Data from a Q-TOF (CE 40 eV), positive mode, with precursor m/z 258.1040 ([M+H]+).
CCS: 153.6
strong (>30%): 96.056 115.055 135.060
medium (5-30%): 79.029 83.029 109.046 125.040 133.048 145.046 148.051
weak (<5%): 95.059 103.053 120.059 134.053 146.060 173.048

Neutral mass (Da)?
257.0964
Formula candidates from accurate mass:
C6H14ClF2N7 (0.0 ppm), C14H12FN3O (+1.1 ppm), C11H13F2N3O2 (-3.3 ppm); 20 CHNOPSFCl formulas within 10 ppm
Neutral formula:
C14H12FN3O
Ion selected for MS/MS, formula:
C14H13FN3O+
Which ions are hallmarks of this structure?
109.046 = fluorobenzyl
2D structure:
O=C(Nc1cnccn1)C1CC1c1cccc(F)c1
Title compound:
2-(3-fluorophenyl)-N-(pyrazin-2-yl)cyclopropane-1-carboxamide
